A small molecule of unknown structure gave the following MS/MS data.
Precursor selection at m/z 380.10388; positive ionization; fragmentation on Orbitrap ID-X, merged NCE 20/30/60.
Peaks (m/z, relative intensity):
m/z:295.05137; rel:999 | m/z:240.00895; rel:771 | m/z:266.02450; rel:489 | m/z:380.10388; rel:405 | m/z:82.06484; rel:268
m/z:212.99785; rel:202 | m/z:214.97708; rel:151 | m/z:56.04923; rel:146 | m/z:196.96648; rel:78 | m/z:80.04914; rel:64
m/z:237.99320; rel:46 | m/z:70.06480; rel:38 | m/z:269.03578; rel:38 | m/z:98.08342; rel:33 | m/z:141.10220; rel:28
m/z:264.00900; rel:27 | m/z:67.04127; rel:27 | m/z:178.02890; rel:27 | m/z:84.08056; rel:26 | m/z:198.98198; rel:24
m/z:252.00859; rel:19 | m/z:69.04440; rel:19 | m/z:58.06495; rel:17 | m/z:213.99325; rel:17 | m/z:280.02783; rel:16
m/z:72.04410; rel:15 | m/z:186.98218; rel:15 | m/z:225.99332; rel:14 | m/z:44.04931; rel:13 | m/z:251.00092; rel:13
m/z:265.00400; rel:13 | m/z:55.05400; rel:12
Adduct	[M+H]+
Formula	C17H19Cl2N5O
Smiles	O=C(CN1CCN(c2cnc3cc(Cl)c(Cl)cc3n2)CC1)NC1CC1
